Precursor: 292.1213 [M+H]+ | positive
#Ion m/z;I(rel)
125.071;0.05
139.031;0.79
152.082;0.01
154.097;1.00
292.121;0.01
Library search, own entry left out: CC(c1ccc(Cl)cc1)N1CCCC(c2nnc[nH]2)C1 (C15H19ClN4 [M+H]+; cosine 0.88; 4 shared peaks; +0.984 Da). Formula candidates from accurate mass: C15H18ClN3O (+0.6 ppm), C13H22FNOS2 (+4.6 ppm), C13H17N5OS (-4.7 ppm); 13 CHNOPSFCl formulas within 5 ppm. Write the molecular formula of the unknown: C15H18ClN3O. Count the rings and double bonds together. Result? 8. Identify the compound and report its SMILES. CC(c1ccc(Cl)cc1)N1CCc2c(n(C)[nH]c2=O)C1. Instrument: Orbitrap ID-X. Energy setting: NCE 20.
